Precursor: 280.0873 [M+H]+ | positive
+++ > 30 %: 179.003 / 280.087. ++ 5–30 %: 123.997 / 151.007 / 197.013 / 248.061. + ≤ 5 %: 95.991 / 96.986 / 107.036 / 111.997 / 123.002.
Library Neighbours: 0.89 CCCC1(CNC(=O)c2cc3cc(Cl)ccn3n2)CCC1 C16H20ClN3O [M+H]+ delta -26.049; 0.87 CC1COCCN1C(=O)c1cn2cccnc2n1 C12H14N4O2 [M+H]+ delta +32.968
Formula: C11H13N5O2S
Precursor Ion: C11H14N5O2S+
Fragments: 248.061 C10H10N5OS+, 179.003 C6H3N4OS+, 151.007 C5H3N4S+
Neutral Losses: CH4O (methanol) to 248.061
Smiles: O=C(c1csc(-c2nnc[nH]2)n1)N1CCC(OC)C1
Instrument: Bruker timsTOF Pro 2
Collision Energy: stepped 20/40/60 eV
